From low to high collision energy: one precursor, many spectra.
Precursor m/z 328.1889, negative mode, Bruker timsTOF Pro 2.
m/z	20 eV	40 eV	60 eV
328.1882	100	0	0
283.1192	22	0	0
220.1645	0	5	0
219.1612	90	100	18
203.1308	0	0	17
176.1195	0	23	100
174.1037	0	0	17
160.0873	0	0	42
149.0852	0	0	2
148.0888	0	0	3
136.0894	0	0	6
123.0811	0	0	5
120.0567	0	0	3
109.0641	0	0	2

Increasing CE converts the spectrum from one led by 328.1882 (C16H22N7O-) to one led by 176.1195 (C10H14N3-).
1. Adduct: [M-H]-
2. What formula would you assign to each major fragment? 283.1192 C13H13N7O-, 219.1612 C12H19N4-, 203.1308 C11H15N4-, 176.1195 C10H14N3-, 174.1037 C10H12N3-, 160.0873 C9H10N3-
3. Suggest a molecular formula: C16H23N7O
4. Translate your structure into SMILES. CC(C)c1n[nH]c(C2CN(C(=O)Cn3nccn3)CC2C2CC2)n1
